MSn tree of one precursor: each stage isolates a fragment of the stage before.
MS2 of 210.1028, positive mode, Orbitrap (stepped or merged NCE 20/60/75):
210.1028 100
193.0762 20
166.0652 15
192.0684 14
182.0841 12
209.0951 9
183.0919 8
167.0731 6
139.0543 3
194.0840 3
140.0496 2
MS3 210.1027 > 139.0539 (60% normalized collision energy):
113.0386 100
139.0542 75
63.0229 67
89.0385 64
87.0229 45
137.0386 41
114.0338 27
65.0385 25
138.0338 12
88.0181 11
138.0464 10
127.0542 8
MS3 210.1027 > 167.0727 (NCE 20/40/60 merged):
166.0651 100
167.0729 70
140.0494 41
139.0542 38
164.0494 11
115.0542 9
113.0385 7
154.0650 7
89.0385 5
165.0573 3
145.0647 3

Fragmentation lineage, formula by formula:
C13H12N3+ -(CH3N2)-> C12H9N+
{"adduct": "[M+H]+", "formula": "C13H11N3", "name": "Proflavine", "smiles": "Nc1ccc2cc3ccc(N)cc3nc2c1"}
